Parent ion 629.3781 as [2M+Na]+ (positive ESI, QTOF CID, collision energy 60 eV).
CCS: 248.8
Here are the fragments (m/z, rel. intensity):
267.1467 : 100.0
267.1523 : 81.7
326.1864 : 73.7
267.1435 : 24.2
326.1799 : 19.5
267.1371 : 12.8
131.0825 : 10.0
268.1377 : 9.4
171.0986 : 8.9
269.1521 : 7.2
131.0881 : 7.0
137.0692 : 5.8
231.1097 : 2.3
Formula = C17H25N3O2
Precursor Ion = C34H50N6NaO4+
Groups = amide, secondary amine, benzene ring
Smiles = c1ccccc1C(NC(=O)CNC(C)(C)CC(N)=O)C1CC1
